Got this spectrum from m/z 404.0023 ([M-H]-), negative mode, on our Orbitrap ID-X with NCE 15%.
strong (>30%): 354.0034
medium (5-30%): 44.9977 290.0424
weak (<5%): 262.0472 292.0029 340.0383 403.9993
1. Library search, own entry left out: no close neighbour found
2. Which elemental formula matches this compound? C16H8F5NO4S
3. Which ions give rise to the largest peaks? 290.0424 C15H7F3NO2-
4. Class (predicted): Organooxygen compounds / Ethers
5. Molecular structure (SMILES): N#Cc1cc(F)cc(Oc2ccc3c(c2C(F)F)C(O)C(F)(F)S3(=O)=O)c1
6. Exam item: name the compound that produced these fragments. HIF-2alpha-IN-1
